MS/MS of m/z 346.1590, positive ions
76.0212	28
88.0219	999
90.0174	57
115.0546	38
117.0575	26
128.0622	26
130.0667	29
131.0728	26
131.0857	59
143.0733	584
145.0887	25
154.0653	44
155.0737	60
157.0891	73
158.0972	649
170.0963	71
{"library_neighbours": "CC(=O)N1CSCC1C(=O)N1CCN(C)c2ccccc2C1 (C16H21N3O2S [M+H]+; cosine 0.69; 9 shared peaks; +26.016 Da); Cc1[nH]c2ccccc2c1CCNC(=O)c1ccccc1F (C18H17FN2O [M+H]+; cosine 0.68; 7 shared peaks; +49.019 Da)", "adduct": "[M+H]+", "formula": "C18H23N3O2S", "smiles": "CCC(=O)N1CSCC1C(=O)NCCc1c[nH]c2cc(C)ccc12", "instrument": "Bruker timsTOF Pro 2", "collision_energy": "60 eV", "ccs": "176.2"}
